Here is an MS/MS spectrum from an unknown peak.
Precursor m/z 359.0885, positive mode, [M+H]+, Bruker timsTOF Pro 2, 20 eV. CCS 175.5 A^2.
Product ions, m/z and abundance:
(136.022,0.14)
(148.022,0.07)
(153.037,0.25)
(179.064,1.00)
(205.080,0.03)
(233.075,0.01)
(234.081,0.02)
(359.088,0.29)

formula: C18H18N2O2S2
smiles: S(c1ccc(O)cc1)C(C)C(=O)N(C)Cc1nc2ccccc2s1
name: N-[(1,3-benzothiazol-2-yl)methyl]-2-[(4-hydroxyphenyl)sulfanyl]-N-methylpropanamide
